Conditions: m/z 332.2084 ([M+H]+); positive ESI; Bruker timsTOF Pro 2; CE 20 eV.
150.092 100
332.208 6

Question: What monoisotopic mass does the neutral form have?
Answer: 331.2008
Question: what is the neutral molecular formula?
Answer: C17H25N5O2
Question: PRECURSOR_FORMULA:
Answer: C17H26N5O2+
Question: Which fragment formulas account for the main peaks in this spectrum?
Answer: 150.092 C9H12NO+
Question: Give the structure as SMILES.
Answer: CCn1c(C)cc(C(=O)N(C)CC2OCCC2c2ncn[nH]2)c1C
